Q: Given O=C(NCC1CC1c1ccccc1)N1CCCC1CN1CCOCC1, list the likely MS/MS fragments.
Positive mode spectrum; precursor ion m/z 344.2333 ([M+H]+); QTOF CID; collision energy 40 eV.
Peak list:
(84.081 999)
(91.055 106)
(100.076 23)
(112.076 41)
(116.062 26)
(127.087 391)
(129.070 42)
(131.086 472)
(169.134 37)
(171.150 137)
(197.129 80)
(257.165 40)
